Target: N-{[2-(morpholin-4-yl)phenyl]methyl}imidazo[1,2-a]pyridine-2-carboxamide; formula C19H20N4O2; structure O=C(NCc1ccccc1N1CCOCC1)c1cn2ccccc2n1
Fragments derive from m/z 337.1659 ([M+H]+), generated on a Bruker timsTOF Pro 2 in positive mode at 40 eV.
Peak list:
[118.0655,13] [C8H8N+], [120.0813,8] [C8H10N+], [131.0732,6] [C9H9N+], [133.0887,6] [C9H11N+], [145.0402,61] [C8H5N2O+], [146.0972,33] [C10H12N+], [148.1126,30] [C10H14N+], [176.1078,100] [C11H14NO+]
CCS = 179.8
